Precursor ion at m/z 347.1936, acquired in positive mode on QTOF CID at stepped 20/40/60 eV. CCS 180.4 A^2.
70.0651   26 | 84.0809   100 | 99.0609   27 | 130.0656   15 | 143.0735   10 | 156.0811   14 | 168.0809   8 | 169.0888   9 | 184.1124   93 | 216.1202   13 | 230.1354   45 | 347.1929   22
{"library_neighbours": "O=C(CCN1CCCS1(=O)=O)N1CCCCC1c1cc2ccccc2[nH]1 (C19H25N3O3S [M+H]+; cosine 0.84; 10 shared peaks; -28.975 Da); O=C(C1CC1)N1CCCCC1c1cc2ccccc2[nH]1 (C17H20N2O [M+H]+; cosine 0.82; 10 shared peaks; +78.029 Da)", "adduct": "[M+H]+", "neutral_mass": "346.1857", "candidate_formulas": "C20H24F2N2O (+1.9 ppm), C13H27N6O3P (-5.5 ppm), C15H30F3O3P (-6.2 ppm), C15H27FN4O2S (+7.1 ppm); 38 CHNOPSFCl formulas within 10 ppm", "formula": "C20H24F2N2O", "diagnostic_ions": "84.0809 = tetrahydropyridinium (piperidine type)", "smiles": "O=C(C1CCCC(F)(F)C1)N1CCCCC1c1cc2ccccc2[nH]1", "name": "2-[1-(3,3-difluorocyclohexanecarbonyl)piperidin-2-yl]-1H-indole"}
